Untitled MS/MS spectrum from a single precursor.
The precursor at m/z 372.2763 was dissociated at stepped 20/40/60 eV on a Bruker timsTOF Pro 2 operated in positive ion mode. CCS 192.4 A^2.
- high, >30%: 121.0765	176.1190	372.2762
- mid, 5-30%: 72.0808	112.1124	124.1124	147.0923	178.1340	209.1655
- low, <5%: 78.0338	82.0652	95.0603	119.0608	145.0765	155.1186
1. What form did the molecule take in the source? [M+H]+
2. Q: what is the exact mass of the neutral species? 371.2685
3. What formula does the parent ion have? C21H34N5O+
4. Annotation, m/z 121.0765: C7H9N2+
5. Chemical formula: C21H33N5O
6. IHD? 8
7. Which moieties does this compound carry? amide; tertiary amine; aniline nitrogen; pyridine; piperidine; piperazine
8. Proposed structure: N1(CC2CCCN(C(C)C(=O)NCC=C)C2)CCN(c2ccccn2)CC1
9. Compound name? N-(prop-2-en-1-yl)-2-(3-{[4-(pyridin-2-yl)piperazin-1-yl]methyl}piperidin-1-yl)propanamide
